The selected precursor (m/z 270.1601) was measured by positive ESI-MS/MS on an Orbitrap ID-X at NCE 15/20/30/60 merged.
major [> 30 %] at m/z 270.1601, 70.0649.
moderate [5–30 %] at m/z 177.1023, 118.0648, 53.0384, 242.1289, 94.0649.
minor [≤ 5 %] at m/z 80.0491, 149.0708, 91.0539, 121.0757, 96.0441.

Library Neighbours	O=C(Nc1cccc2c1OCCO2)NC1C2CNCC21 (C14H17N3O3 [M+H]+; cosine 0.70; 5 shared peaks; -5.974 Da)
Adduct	[M+H]+
Formula	C16H19N3O
Smiles	O=C(CC1(C#N)CC1)N1CCC(Nc2ccccc2)C1
Name	1-{2-oxo-2-[3-(phenylamino)pyrrolidin-1-yl]ethyl}cyclopropane-1-carbonitrile
